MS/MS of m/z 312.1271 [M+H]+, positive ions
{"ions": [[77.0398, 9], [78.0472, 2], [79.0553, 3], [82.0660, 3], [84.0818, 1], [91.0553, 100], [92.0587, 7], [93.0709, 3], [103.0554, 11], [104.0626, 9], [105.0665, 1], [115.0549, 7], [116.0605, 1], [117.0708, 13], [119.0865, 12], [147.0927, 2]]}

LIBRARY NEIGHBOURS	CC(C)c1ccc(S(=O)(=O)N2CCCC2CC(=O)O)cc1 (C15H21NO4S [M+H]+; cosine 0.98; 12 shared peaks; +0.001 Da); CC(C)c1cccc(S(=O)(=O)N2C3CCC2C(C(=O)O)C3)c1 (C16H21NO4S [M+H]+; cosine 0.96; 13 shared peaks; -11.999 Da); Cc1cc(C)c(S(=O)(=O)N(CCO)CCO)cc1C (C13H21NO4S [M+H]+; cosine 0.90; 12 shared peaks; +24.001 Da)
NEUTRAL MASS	311.1191
CANDIDATE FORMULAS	C14H19FN3O2P (-0.2 ppm), C15H21NO4S (+2.2 ppm), C19H13N5 (+8.8 ppm), C11H14F5N5 (+9.3 ppm); 34 CHNOPSFCl formulas within 10 ppm
FORMULA	C15H21NO4S
PRECURSOR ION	C15H22NO4S+
FRAGMENTS	119.0865 C9H11+; 117.0708 C9H9+; 104.0626 C8H8+; 103.0554 C8H7+; 91.0553 C7H7+
DIAGNOSTIC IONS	91.0553 = benzyl/tropylium; 77.0398 = phenyl
SMILES	CC(C)c1ccc(S(=O)(=O)N2CCCC(C(=O)O)C2)cc1
INSTRUMENT	Bruker timsTOF Pro 2
COLLISION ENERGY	60 eV
CCS	169.4
